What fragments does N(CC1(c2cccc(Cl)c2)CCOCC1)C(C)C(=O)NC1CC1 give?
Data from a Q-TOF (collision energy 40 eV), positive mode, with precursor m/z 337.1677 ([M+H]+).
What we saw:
252.115 58
207.057 34
191.063 16
165.047 21
163.031 48
125.016 100
